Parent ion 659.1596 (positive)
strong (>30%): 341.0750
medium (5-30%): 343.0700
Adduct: [2M+Na]+
Formula: C13H16F2N2O3S
Instrument: Bruker timsTOF Pro 2
Collision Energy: 60 eV
Ccs: 233.1
